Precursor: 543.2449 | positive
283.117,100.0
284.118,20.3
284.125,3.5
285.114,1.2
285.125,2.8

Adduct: [2M+Na]+
Neutral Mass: 260.1273
Formula: C13H16N4O2
Fragments: 283.117 C13H16N4NaO2+
Instrument: Bruker timsTOF Pro 2
Collision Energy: 20/40/60 eV combined
Ccs: 224.7
